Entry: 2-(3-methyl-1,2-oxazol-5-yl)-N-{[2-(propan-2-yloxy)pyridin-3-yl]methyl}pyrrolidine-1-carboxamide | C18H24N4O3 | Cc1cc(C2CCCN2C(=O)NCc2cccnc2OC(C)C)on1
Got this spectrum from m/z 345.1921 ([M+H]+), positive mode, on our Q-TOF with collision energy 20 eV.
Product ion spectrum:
strong [above 30% of base peak] at m/z 153.1027.
medium [5-30%] at m/z 108.0447 / 150.0914 / 151.0506 / 196.1085 / 303.1454.
weak [below 5%] at m/z 345.1927.
Collision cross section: 175.6
